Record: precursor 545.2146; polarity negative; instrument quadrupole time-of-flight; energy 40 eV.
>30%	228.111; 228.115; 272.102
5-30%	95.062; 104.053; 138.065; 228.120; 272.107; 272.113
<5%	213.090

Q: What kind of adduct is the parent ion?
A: [2M-H]-
Q: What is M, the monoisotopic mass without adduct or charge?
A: 273.1113
Q: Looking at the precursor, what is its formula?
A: C28H29N6O6-
Q: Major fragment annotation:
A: 272.102 C14H14N3O3-; 228.115 C13H14N3O-; 95.062 C5H7N2-
Q: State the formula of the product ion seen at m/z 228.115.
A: C13H14N3O-
Q: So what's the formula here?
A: C14H15N3O3
Q: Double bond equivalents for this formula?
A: 9
Q: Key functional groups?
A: carboxylic acid, amide, benzene ring, pyrazole
Q: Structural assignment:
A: Cc1cc(C(=O)NCc2cccc(C(=O)O)c2)n(C)n1
